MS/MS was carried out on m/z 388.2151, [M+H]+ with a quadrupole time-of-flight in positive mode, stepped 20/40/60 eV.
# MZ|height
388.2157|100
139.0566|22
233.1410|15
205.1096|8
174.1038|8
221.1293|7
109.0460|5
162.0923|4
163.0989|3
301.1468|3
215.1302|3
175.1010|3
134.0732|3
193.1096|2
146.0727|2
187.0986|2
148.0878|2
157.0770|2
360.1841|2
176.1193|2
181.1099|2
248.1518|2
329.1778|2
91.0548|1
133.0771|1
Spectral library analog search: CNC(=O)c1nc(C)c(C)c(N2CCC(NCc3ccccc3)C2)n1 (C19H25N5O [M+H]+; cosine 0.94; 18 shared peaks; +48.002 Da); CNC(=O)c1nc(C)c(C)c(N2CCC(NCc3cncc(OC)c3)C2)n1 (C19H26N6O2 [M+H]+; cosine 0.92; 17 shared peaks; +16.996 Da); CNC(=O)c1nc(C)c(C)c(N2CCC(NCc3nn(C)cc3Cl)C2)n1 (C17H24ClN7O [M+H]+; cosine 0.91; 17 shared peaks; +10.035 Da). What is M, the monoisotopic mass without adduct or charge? 387.2071. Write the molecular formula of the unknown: C20H26FN5O2. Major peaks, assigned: 301.1468 C16H18FN4O+, 139.0566 C8H8FO+, 109.0460 C7H6F+. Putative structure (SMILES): CNC(=O)c1nc(C)c(C)c(N2CCC(NCc3cc(F)cc(OC)c3)C2)n1.
